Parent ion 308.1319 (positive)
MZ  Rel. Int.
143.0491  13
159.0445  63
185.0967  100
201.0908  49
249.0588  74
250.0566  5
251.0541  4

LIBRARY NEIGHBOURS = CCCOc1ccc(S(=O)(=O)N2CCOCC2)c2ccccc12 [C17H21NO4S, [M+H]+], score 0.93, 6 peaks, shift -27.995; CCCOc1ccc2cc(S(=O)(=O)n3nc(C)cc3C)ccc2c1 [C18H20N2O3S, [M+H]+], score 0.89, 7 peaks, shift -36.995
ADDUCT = [M+H]+
FORMULA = C16H21NO3S
PRECURSOR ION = C16H22NO3S+
FRAGMENTS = 249.0588 C13H13O3S+; 185.0967 C13H13O+; 143.0491 C10H7O+
SMILES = CCCOc1ccc(S(=O)(=O)NC(C)C)c2ccccc12
INSTRUMENT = Bruker timsTOF Pro 2
COLLISION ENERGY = 20 eV
CCS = 170.9
